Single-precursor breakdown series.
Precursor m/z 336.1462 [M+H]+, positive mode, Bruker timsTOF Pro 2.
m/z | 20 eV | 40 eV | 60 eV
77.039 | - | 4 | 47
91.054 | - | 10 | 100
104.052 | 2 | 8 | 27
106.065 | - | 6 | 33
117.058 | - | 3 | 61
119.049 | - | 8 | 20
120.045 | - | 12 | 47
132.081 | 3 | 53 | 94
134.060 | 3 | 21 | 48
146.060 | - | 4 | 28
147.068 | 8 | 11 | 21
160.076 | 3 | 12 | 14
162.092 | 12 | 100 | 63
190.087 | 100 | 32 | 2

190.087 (C11H12NO2+) dominates at low energy and 91.054 (C7H7+) at high energy.
1. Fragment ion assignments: 190.087 C11H12NO2+, 162.092 C10H12NO+, 160.076 C10H10NO+, 147.068 C7H7N4+, 146.060 C9H8NO+, 134.060 C8H8NO+, 132.081 C9H10N+, 120.045 C7H6NO+
2. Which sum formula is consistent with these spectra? C18H17N5O2
3. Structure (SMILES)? CC(C(=O)N1CCOc2ccccc21)n1nnc(-c2ccccc2)n1
